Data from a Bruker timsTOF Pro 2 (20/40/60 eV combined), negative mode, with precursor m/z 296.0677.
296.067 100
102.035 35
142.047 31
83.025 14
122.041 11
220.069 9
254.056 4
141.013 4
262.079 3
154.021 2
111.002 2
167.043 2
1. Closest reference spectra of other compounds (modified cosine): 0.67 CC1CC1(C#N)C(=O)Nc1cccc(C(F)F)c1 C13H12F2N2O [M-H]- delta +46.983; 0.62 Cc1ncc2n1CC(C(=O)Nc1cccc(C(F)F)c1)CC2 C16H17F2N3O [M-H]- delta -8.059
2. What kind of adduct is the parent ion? [M-H]-
3. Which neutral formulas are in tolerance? C13H13F2N3OS (+0.8 ppm), C15H17ClFNS (-1.5 ppm), C8H16FN5O2S2 (+6.8 ppm), C8H16N3O7P (+8.0 ppm); 45 CHNOPSFCl formulas within 10 ppm
4. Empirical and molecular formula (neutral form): C13H13F2N3OS
5. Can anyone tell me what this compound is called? N-[4-({[3-(difluoromethyl)phenyl]amino}methyl)-1,3-thiazol-2-yl]acetamide
6. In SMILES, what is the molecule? CC(=O)Nc1nc(CNc2cccc(C(F)F)c2)cs1
